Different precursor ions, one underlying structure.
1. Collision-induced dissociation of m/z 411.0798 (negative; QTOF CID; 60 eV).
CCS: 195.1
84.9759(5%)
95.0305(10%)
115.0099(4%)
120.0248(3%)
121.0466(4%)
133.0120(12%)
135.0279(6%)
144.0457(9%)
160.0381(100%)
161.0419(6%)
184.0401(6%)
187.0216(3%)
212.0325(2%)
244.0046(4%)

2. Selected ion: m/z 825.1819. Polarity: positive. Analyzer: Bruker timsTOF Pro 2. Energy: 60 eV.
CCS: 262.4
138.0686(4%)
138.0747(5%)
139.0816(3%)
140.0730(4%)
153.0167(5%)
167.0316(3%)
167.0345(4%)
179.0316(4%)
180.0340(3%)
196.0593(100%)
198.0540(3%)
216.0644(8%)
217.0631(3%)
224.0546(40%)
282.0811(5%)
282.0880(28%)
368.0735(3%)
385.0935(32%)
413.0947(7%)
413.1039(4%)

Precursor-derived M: 412.0871 from 411.0798 as [M-H]-, 412.0873 from 825.1819 as [2M+H]+.
Formula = C19H16F4N2O2S
Fragments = from the [2M+H]+ precursor, 196.0593 C10H11FNS+; 153.0167 C8H6FS+
Smiles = O=C(Nc1cccc(C(F)(F)F)c1)C1CSC(Cc2ccccc2F)C(=O)N1
Name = 6-[(2-fluorophenyl)methyl]-5-oxo-N-[3-(trifluoromethyl)phenyl]thiomorpholine-3-carboxamide
